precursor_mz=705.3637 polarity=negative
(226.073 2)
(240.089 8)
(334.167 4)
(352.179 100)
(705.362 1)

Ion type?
[2M-H]-
Anyone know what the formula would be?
C19H23N5O2
Which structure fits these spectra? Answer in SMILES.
O=c1[nH]c(NCC(O)C2CCCCC2)nc2c1cnn2-c1ccccc1
Instrument:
Bruker timsTOF Pro 2
Energy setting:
20/40/60 eV combined
CCS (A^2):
272.4
